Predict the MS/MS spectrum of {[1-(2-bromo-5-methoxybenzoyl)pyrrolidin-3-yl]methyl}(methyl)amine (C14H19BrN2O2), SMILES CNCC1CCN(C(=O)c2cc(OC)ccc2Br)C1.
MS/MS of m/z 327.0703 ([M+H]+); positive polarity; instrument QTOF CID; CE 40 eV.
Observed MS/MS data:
78.047 4 C6H6+
154.950 8 C6H4Br+
156.964 3 C6H6Br+
169.936 13 C6H3BrO+
184.960 35 C7H6BrO+
212.955 100 C8H6BrO2+
CCS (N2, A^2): 163.7
